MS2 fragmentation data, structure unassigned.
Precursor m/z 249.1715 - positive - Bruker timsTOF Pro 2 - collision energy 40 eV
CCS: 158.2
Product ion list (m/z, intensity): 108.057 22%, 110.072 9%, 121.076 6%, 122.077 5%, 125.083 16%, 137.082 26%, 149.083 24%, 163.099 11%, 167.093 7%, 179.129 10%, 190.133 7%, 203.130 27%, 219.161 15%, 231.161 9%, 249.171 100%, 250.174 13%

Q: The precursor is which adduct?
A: [M+H]+
Q: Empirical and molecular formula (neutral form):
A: C13H20N4O
Q: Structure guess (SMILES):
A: Cc1nnc(N2CC(C)(C)C3COCC32)nc1C
